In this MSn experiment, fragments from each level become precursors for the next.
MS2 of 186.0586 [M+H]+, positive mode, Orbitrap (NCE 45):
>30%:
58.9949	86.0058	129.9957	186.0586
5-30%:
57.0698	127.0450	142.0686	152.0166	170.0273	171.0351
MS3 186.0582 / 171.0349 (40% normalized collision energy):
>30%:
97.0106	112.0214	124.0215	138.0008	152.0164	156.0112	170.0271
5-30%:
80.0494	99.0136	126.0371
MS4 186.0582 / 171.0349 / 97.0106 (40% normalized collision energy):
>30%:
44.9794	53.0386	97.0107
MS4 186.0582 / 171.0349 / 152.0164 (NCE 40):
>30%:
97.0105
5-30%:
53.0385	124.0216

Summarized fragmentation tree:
C8H12NO2S+, minus CH3 gives C7H9NO2S+, minus H3O gives C7H6NOS+
1. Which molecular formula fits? C8H11NO2S
2. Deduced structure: CC(C)(C)c1ncsc1C(=O)O
